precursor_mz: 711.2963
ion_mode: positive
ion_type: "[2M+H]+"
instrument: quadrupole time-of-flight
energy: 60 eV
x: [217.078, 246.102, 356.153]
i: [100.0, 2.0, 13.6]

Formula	C18H18FN5O2
